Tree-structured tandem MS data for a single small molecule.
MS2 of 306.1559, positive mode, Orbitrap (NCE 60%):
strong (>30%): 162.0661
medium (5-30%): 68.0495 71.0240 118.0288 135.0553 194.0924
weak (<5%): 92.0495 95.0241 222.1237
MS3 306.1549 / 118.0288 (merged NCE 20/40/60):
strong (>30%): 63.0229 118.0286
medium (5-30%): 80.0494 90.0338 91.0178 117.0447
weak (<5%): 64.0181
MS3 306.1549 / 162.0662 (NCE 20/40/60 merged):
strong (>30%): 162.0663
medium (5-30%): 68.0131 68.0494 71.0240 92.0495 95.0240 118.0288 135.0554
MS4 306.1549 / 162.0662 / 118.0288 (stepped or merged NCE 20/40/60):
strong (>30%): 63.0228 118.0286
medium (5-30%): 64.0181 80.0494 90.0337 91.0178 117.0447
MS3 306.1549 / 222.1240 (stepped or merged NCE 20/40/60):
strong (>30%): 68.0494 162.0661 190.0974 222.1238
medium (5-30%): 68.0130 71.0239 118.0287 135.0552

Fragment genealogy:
C14H20N5O3+, minus C7H16N4O2 gives C7H4NO+
C14H20N5O3+, minus C6H12N2O2 gives C8H8N3O+, minus CH4N2 gives C7H4NO+
C14H20N5O3+, minus C3H4N2O gives C11H16N3O2+
Ionization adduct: [M+H]+
Which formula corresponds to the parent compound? C14H19N5O3
Enter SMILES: C(C)Oc1cc(N2CC(OC)CC2c2nnc(C)o2)ncn1
